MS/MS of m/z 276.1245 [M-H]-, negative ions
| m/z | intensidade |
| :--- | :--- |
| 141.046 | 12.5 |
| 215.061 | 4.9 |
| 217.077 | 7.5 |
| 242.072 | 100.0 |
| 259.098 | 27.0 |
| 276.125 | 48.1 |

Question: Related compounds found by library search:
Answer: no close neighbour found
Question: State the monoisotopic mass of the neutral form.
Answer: 277.1327
Question: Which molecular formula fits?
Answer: C16H15N5
Question: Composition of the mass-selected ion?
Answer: C16H14N5-
Question: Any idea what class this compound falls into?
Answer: Indoles and derivatives / Indoles
Question: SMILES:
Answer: N=C(N)c1ccc(-c2cc3ccc(C(=N)N)cc3[nH]2)cc1
Question: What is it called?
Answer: dapi
Question: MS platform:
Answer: Orbitrap ID-X, MSn scans merged into one pseudo-MS2
Question: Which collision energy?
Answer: NCE 20/40/60 merged
